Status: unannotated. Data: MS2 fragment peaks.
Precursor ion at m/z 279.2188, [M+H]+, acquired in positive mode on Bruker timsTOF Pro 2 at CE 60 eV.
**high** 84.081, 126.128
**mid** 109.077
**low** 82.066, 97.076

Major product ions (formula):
126.128 C8H16N+, 109.077 C6H9N2+, 97.076 C5H9N2+, 84.081 C5H10N+
Single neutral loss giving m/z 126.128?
C7H11N3O
Indicative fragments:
84.081 = tetrahydropyridinium (piperidine type)
Which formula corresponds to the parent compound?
C15H26N4O
What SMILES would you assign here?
CC(C)N1CCCCC1C(=O)NCCc1nccn1C
Identity:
N-[2-(1-methyl-1H-imidazol-2-yl)ethyl]-1-(propan-2-yl)piperidine-2-carboxamide
